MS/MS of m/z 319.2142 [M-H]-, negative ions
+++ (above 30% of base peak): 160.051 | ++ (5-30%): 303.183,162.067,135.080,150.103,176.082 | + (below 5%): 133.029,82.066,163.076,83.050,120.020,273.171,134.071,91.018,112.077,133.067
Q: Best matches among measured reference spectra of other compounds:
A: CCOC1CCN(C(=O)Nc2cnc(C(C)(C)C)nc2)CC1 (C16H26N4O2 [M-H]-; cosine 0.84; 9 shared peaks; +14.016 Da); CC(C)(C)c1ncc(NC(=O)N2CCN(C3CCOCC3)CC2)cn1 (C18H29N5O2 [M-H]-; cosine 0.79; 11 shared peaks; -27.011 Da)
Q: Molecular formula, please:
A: C17H28N4O2
Q: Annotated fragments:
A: 303.183 C16H23N4O2-; 176.082 C9H10N3O-; 162.067 C8H8N3O-; 160.051 C8H6N3O-; 150.103 C8H12N3-
Q: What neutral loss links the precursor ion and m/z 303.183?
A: CH4
Q: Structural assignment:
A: CCOCC1CCCN(C(=O)Nc2cnc(C(C)(C)C)nc2)C1
Q: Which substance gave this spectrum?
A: N-(2-tert-butylpyrimidin-5-yl)-3-(ethoxymethyl)piperidine-1-carboxamide
Q: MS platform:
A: Bruker timsTOF Pro 2
Q: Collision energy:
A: 60 eV
Q: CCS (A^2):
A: 201.2
